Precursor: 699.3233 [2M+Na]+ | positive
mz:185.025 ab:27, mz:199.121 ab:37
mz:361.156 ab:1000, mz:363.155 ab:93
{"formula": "C17H26N2O3S", "smiles": "CC(C)CS(=O)(=O)CC(=O)N1CC(C)CN(C)c2ccccc21", "instrument": "Bruker timsTOF Pro 2", "collision_energy": "40 eV", "ccs": "265.8"}
